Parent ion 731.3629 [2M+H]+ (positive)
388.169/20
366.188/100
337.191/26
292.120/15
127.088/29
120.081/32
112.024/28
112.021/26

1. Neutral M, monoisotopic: 365.1773
2. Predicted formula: C18H27N3O3S
3. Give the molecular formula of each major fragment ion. 127.088 C6H11N2O+; 120.081 C8H10N+
4. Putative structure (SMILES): CC(C)(C)S(=O)(=O)N1CCC(NC(=O)N2Cc3ccccc3C2)CC1
5. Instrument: Bruker timsTOF Pro 2
6. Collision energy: 40 eV
7. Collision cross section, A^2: 257.7
